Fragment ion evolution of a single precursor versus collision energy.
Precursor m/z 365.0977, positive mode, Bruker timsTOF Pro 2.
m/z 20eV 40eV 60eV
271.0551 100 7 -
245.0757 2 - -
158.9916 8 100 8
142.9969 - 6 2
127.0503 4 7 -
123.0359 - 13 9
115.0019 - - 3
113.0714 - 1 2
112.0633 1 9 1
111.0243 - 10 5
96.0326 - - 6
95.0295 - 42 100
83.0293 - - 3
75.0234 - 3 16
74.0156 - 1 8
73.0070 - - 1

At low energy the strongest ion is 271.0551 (C11H12FN2O3S+), but at high energy 95.0295 (C6H4F+) outgrows it.
How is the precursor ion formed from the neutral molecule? [M+H]+
What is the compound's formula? C17H17FN2O4S
Structure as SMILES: O=C(Oc1ccccc1)N1CCN(S(=O)(=O)c2ccccc2F)CC1
